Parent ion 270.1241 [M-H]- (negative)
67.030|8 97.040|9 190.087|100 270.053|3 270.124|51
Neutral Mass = 271.1321
Formula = C15H17N3O2
Fragments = 190.087 C11H12NO2-; 67.030 C3H3N2-
Groups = amide, benzene ring, pyrazole
Smiles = CC1(C)COc2ccc(C(=O)NCc3ccn[nH]3)cc21
Instrument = Orbitrap ID-X
Collision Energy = NCE 20%
